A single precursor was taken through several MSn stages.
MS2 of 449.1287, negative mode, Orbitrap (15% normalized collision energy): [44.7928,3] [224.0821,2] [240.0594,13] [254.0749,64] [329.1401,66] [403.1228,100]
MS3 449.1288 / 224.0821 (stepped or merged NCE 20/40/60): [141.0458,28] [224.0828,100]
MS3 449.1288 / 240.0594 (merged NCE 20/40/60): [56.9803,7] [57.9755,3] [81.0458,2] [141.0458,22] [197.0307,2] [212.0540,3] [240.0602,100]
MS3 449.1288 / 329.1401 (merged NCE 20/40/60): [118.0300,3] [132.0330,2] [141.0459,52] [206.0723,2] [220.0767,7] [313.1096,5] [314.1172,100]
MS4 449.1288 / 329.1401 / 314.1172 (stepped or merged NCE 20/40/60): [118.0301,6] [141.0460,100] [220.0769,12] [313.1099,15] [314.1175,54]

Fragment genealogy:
C23H21N4O4S-, minus C10H11NO4 gives C13H10N3S-
Adduct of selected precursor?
[M+HCOO]-
Predicted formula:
C22H20N4O2S
Q: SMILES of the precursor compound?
COc1ccc(NC(=O)CSc2cc(C)nc3c(-c4ccccc4)cnn23)cc1
